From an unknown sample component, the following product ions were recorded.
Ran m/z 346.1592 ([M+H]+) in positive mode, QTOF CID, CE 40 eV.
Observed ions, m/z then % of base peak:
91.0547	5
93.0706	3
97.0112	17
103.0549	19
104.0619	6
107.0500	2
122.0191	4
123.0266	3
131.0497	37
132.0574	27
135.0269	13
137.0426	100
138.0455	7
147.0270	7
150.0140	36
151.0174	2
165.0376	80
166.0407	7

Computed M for [M+H]+: 346.1592 - 1.0073 = 345.1519
Even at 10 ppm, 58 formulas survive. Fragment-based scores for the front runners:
C15H24FN3O3S -0.9 ppm, 96%
C18H23N3O2S +2.4 ppm, 97%
C16H28NO3PS -2.4 ppm, 94%
C11H20FN9OS +6.9 ppm, 97%
Parsimony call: C18H23N3O2S (+2.4 ppm, RDBE 9) beats C11H20FN9OS, which covers the fragments equally but needs more heteroatom kinds.
Top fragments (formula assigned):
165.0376 C9H9OS+, loss of C9H15N3O
147.0270 C9H7S+, loss of C9H17N3O2
137.0426 C8H9S+, loss of C10H15N3O2
135.0269 C8H7S+, loss of C10H17N3O2
122.0191 C7H6S+, loss of C11H18N3O2
97.0112 C5H5S+, loss of C13H19N3O2
Cleavage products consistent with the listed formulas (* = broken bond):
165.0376 *C(=O)C1CC1c1sccc1C
137.0426 *C1CC1c1sccc1C
135.0269 *C1CC1c1sccc1C
122.0191 *c1ccsc1C1CC1*
The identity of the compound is c1csc(C2CC2C(=O)NC(c2nc(C3CC3)no2)C(C)C)c1C, formula C18H23N3O2S.
